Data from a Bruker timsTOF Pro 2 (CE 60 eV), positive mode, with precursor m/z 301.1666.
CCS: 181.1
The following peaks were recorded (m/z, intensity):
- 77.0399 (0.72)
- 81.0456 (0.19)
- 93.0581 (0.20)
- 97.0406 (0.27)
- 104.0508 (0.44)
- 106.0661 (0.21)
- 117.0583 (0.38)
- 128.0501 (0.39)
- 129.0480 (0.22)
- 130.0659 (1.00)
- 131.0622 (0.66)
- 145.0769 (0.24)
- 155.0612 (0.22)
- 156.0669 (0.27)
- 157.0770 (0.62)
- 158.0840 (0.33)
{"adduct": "[M+H]+", "precursor_ion": "C16H21N4O2+", "fragments": "158.0840 C10H10N2+, 157.0770 C10H9N2+, 155.0612 C10H7N2+, 145.0769 C9H9N2+, 128.0501 C9H6N+, 97.0406 C4H5N2O+, 93.0581 C6H7N+, 77.0399 C6H5+", "diagnostic_ions": "77.0399 = phenyl", "formula": "C16H20N4O2", "groups": "urea, benzene ring, pyrazole", "smiles": "Cc1nn(-c2ccccc2)cc1NC(=O)NC1CCCOC1"}
